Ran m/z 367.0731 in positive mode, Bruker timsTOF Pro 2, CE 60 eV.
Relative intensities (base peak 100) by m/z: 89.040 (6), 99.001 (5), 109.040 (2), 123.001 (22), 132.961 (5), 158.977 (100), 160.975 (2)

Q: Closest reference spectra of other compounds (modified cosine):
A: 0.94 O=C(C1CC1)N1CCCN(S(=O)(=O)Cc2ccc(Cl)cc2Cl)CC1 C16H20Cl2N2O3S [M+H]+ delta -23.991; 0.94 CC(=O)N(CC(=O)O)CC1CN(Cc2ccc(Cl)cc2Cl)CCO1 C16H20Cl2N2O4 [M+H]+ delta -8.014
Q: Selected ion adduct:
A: [M+H]+
Q: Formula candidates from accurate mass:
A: C16H16Cl2N4O2 (+2.2 ppm), C15H17ClF2O6 (-6.4 ppm), C9H21ClFN4O4PS (-9.7 ppm); 162 CHNOPSFCl formulas within 10 ppm
Q: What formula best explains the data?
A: C16H16Cl2N4O2
Q: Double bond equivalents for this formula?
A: 10
Q: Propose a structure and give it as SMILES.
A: n1oc2ncnc(N(CCCO)Cc3ccc(Cl)c(Cl)c3)c2c1C
